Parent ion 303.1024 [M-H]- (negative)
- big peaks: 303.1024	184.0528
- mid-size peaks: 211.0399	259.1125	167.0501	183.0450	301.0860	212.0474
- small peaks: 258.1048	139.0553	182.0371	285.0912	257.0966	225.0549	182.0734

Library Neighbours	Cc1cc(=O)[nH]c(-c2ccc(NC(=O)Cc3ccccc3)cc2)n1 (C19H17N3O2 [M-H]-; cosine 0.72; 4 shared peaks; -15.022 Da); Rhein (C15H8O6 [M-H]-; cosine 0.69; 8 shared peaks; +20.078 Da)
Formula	C20H16O3
Precursor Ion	C20H15O3-
Neutral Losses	C7H8 (toluene) to 211.0399
Smiles	O=C1CCc2cccc3c(O)c(Cc4ccccc4)c(O)c1c23
Instrument	Orbitrap ID-X, MSn scans merged into one pseudo-MS2
Collision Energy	NCE 20/40/60/75 merged
